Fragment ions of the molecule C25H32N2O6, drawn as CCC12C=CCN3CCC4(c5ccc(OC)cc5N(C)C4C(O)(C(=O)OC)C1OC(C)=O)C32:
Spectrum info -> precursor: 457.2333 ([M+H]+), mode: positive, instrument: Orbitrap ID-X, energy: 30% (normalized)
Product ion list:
Peak m/z;Relative;Annotation
188.1072;1.00;C12H14NO+
397.2128;0.09;C23H29N2O4+
222.1129;0.04;C12H16NO3+
162.0914;0.04;C10H12NO+
457.2339;0.03;C25H33N2O6+
